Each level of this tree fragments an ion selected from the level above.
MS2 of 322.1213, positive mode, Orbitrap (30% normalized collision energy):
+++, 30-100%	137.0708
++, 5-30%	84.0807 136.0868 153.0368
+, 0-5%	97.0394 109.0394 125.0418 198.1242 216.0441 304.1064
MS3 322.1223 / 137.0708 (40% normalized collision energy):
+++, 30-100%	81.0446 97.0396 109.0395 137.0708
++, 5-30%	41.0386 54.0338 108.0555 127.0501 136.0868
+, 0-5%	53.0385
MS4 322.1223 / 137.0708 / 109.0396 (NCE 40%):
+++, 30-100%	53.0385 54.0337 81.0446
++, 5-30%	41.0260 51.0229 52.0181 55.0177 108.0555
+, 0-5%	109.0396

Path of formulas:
C15H20N3O3S+, minus C8H11NO2S gives C7H9N2O+, minus C2H4 gives C5H5N2O+
Q: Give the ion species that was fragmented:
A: [M+H]+
Q: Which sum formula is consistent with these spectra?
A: C15H19N3O3S
Q: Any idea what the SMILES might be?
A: c1cnn(CCCNS(=O)(=O)c2ccc(C)cc2C)c(=O)c1
